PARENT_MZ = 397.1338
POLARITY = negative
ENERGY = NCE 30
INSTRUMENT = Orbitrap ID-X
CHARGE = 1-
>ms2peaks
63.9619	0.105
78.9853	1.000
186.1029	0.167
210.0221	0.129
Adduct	[M-H]-
Candidate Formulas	C20H22N4O3S (-0.5 ppm), C17H26ClF3N2OS (+1.1 ppm), C9H22ClF3N8O4 (+1.5 ppm), C13H16F6N8 (+2.2 ppm), C11H21F2N8O4P (+4.9 ppm); 72 CHNOPSFCl formulas within 5 ppm
Formula	C20H22N4O3S
Fragments	210.0221 C9H8NO3S-; 186.1029 C11H12N3-; 78.9853 CH3O2S-; 63.9619 O2S-
Smiles	Cc1nn(C)c(NC(=O)Nc2ccc(CS(C)(=O)=O)cc2)c1-c1ccccc1
Name	3-(1,3-dimethyl-4-phenyl-1H-pyrazol-5-yl)-1-[4-(methanesulfonylmethyl)phenyl]urea
